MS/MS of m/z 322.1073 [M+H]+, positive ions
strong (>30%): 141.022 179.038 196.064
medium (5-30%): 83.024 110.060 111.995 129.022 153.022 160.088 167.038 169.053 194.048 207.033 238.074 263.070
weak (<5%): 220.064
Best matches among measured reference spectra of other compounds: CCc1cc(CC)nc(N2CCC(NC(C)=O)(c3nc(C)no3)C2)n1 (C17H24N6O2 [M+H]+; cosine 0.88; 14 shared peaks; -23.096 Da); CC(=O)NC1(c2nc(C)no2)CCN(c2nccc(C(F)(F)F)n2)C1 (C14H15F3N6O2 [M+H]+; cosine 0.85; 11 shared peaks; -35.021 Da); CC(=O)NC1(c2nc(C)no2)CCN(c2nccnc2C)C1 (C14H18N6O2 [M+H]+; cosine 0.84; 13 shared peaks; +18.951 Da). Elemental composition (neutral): C14H16ClN5O2. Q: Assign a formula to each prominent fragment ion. 196.064 C9H11ClN3+; 179.038 C9H8ClN2+; 169.053 C8H10ClN2+; 141.022 C6H6ClN2+; 83.024 C3H3N2O+. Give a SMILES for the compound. CC(=O)NC1(c2nc(C)no2)CCN(c2ncccc2Cl)C1. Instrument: Bruker timsTOF Pro 2. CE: 40 eV. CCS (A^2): 170.4.
